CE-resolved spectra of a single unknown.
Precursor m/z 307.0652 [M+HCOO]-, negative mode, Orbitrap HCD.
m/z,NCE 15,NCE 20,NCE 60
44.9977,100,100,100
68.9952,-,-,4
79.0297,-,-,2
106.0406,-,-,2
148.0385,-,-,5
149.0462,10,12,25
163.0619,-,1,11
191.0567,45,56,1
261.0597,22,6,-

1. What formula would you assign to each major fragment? 261.0597 C9H8F3N4O2-; 191.0567 C8H7N4O2-; 163.0619 C7H7N4O-; 149.0462 C6H5N4O-
2. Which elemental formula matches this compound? C9H9F3N4O2
3. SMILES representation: Cn1ncc2c(=O)n(CC(O)C(F)(F)F)cnc21
